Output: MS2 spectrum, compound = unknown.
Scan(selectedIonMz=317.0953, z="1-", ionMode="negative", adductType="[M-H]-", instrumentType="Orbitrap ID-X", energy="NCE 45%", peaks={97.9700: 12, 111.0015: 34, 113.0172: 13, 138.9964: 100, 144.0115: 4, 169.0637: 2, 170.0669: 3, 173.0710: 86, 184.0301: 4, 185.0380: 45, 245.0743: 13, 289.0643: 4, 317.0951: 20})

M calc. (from [M-H]-): 317.0953 + 1.0073 = 318.1026 Da
My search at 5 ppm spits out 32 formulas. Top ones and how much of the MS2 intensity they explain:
C10H19N6O2PS -0.6 ppm, 99%
C9H15FN8O2S +1.0 ppm, 99%
C16H18N2O3S -3.9 ppm, 99%
Coverage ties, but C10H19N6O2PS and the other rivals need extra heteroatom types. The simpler C16H18N2O3S is right (-3.9 ppm; RDBE 9).
Explaining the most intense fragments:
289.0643 C14H13N2O3S-, loss of ethylene (C2H4)
245.0743 C13H13N2OS-, loss of C3H4O2
185.0380 C7H9N2O2S-, loss of C9H8O
144.0115 C5H6NO2S-, loss of C11H11NO
138.9964 C5H3N2OS-, loss of C11H14O2
113.0172 C4H5N2S-, loss of C12H12O3
111.0015 C4H3N2S-, loss of C12H14O3
Here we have ethyl 4-methyl-2-[(3-phenylpropanoyl)amino]-1,3-thiazole-5-carboxylate, C16H18N2O3S, whose SMILES is CCOC(=O)c1sc(NC(=O)CCc2ccccc2)nc1C.
